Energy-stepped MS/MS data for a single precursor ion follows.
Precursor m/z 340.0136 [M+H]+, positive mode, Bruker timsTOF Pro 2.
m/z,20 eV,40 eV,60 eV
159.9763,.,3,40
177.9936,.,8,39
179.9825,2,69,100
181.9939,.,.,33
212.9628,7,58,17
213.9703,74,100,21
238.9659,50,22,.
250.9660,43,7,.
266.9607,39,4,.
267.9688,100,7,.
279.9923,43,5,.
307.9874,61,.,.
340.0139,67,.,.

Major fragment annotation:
307.9874 C10H6ClF3N3OS+, 279.9923 C9H6ClF3N3S+, 213.9703 C6H4ClF3NS+, 212.9628 C6H3ClF3NS+, 179.9825 C6H2ClF3N+, 177.9936 C6H3F3NS+, 159.9763 C6HClF2N+
Determine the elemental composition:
C11H9ClF3N3O2S
SMILES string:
COCc1nc(CSc2ncc(C(F)(F)F)cc2Cl)no1
